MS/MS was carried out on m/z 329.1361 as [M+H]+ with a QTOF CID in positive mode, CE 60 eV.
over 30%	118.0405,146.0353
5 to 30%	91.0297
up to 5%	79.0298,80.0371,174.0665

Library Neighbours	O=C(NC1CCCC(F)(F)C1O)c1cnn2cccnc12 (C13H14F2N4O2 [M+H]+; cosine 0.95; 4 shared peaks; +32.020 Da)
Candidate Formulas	C15H16N6O3 (+1.3 ppm), C13H18F2N6S (+2.0 ppm), C20H21FOS (-2.7 ppm), C11H20F3N4O2P (+3.7 ppm), C13H26Cl2N2O3 (-9.8 ppm); 57 CHNOPSFCl formulas within 10 ppm
Formula	C15H16N6O3
Smiles	Cn1cc(OC2COCC2NC(=O)c2cnn3ccncc23)cn1
